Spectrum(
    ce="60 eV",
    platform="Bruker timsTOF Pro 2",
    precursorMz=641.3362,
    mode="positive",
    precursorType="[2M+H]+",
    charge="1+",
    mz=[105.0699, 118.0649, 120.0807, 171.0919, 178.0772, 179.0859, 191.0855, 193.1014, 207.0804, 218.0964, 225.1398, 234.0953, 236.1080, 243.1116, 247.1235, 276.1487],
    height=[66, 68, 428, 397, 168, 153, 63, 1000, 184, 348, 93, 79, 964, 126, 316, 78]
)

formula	C19H20N4O
fragments	236.1080 C16H14NO+; 218.0964 C16H12N+; 120.0807 C8H10N+
smiles	NCc1cccc(CNC(=O)C(c2ccccc2)n2cccn2)c1
